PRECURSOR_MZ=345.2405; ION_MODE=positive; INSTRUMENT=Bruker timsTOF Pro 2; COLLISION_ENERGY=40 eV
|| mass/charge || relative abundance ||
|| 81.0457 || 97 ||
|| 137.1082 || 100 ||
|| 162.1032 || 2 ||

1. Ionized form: [M+H]+
2. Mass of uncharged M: 344.2325
3. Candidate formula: C18H28N6O
4. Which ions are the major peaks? 137.1082 C8H13N2+, 81.0457 C4H5N2+
5. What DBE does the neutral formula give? 8
6. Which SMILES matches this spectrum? Cc1c(C2CN(Cc3cnn(CC(C)C)c3)CC2C(N)=O)cnn1C
